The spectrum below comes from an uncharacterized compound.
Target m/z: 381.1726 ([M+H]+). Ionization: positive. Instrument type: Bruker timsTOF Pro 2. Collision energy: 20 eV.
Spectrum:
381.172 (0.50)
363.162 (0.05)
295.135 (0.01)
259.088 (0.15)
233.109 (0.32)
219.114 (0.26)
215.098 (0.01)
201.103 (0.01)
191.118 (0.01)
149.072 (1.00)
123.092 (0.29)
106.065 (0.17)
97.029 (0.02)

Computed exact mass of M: 380.1649
What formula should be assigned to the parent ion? C21H22FN4O2+
Give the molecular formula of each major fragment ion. 259.088 C14H12FN2O2+; 233.109 C13H14FN2O+; 219.114 C12H15N2O2+; 123.092 C7H11N2+; 106.065 C7H8N+
Calculated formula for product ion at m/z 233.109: C13H14FN2O+
Precursor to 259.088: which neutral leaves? C7H10N2
Best-fit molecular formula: C21H21FN4O2
Rings/DBs: 13
Which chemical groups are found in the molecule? amide, benzene ring, pyridine, pyrazole, aryl fluoride
Annotated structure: C1(c2cnn(-c3ccccc3F)c2)OCCC1C(=O)NC(C)c1ccccn1
